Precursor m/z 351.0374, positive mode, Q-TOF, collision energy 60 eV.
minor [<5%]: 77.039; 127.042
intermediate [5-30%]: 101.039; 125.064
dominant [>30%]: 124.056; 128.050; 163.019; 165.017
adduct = [M+H]+
formula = C16H12ClFN2O2S
smiles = Cc1ccc(NS(=O)(=O)c2ccc(Cl)c3ncccc23)c(F)c1
